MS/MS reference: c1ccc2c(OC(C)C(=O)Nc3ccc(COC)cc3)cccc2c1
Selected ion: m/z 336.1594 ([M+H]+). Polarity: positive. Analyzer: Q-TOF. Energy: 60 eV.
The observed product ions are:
strong (>30%): 128.0626 [C10H8+] 106.0659 [C7H8N+] 152.0630 [C12H8+] 127.0547 [C10H7+] 132.0814 [C9H10N+] 91.0549 [C7H7+] 153.0699 [C12H9+] 115.0547 [C9H7+]
